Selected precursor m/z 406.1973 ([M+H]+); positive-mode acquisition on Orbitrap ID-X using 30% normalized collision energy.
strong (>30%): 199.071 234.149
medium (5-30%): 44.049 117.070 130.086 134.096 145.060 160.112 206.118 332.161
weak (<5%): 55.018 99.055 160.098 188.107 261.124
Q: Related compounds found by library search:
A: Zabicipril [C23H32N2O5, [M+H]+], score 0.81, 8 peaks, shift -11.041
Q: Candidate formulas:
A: C20H27N3O6 (+0.1 ppm), C11H29F2N9OS2 (-1.1 ppm), C20H30ClF2NO3 (+4.4 ppm), C15H28ClF4N5O (-4.5 ppm); 49 CHNOPSFCl formulas within 5 ppm
Q: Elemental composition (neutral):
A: C20H27N3O6
Q: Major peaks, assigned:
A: 332.161 C17H22N3O4+, 234.149 C14H20NO2+, 199.071 C8H11N2O4+, 160.112 C11H14N+, 145.060 C5H9N2O3+, 134.096 C9H12N+, 130.086 C6H12NO2+, 117.070 C9H9+
Q: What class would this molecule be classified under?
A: Organic acids and derivatives > Carboxylic acids and derivatives > Amino acids, peptides, and analogues
Q: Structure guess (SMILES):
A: CCOC(=O)C(CCc1ccccc1)NC(C)C(=O)N1C(=O)N(C)CC1C(=O)O
Q: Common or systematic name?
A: imidapril
